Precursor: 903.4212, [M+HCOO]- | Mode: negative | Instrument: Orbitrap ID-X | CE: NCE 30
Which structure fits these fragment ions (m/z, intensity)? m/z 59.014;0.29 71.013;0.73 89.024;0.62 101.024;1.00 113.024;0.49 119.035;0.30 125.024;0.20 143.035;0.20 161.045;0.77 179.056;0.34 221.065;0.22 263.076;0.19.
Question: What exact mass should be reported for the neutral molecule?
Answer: 858.4249
Question: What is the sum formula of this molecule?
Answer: C42H66O18
Question: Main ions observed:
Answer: 161.045 C6H9O5-, 101.024 C4H5O3-, 71.013 C3H3O2-
Question: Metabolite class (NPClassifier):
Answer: Terpenoids; Steroids; Cardenolides
Question: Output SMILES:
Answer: C1CC2(C)C(CCC3C2CCC2(C)C(C4=CC(=O)OC4)CCC32O)CC1OC1OC(C)C(OC2OC(COC3OC(CO)C(O)C(O)C3O)C(O)C(O)C2O)C(OC)C1O
Question: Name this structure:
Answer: Thevetin B
Question: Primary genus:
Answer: Thevetia
